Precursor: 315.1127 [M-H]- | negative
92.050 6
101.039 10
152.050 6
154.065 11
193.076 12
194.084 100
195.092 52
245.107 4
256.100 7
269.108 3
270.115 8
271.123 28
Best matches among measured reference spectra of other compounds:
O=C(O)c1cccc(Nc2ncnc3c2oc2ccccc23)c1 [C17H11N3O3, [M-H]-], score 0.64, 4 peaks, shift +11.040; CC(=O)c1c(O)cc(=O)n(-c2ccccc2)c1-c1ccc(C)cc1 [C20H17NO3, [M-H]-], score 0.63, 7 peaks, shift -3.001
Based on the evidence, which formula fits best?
C20H16N2O2
Annotated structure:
Oc1c(C#N)c(C)n(-c2ccccc2)c(=O)c1Cc1ccccc1
Instrument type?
Orbitrap ID-X
CE:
NCE 60%
